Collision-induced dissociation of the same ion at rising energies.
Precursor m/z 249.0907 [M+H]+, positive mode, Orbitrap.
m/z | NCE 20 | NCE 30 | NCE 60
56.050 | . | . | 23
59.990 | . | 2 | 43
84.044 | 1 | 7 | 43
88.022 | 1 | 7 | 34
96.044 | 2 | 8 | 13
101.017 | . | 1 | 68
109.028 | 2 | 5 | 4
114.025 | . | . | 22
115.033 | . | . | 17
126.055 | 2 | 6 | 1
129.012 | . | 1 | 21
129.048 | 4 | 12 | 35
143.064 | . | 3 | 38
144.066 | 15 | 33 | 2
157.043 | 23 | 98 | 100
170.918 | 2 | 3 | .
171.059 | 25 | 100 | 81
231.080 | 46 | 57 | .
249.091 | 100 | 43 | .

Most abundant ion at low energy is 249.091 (C9H17N2O4S+); at high energy it is 157.043 (C6H9N2OS+).
{"fragments": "231.080 C9H15N2O3S+, 171.059 C7H11N2OS+, 157.043 C6H9N2OS+, 144.066 C6H10NO3+, 143.064 C6H11N2S+, 129.048 C5H9N2S+, 129.012 C4H5N2OS+, 115.033 C4H7N2S+", "formula": "C9H16N2O4S", "class": "Organic oxygen compounds > Organooxygen compounds > Carbohydrates and carbohydrate conjugates", "smiles": "CCNC1=NC2C(OC(CO)C(O)C2O)S1"}
